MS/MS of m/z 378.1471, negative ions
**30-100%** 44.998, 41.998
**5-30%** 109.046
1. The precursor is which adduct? [M+HCOO]-
2. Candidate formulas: C17H20FN3O3 (+0.1 ppm), C10H20FN9OS (-2.0 ppm), C9H24FN5O5S (+2.0 ppm), C12H20F5N3O2 (+4.0 ppm), C10H17F2N9O2 (+4.7 ppm); 24 CHNOPSFCl formulas within 5 ppm
3. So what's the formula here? C17H20FN3O3
4. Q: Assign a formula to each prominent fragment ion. 109.046 C7H6F-, 41.998 CNO-
5. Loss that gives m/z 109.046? C11H15N3O5
6. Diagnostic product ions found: 41.998 = cyanate
7. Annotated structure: C(C(=O)NCC1CC(c2nc(C)no2)CC1O)c1ccc(F)cc1
8. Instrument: Orbitrap ID-X
9. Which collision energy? NCE 60
